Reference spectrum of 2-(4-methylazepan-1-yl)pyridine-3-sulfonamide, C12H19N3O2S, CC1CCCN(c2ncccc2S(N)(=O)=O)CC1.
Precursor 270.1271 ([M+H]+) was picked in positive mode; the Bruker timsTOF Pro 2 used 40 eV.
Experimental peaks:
mz: [145.0762, 121.0764, 173.1078, 119.0605, 137.0173, 125.0174, 107.0605, 133.0758, 78.0341, 150.0250, 93.0451, 110.0064]
relInt: [100, 58, 50, 44, 43, 33, 32, 30, 29, 25, 24, 23]
